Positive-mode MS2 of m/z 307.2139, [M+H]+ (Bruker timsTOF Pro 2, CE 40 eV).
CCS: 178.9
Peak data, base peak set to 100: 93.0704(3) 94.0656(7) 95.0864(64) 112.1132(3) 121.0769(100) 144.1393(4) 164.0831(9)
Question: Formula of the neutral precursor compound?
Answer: C16H26N4O2
Question: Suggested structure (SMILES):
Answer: COCC1CCC(NC(=O)NC2CCc3cn[nH]c3C2)CC1
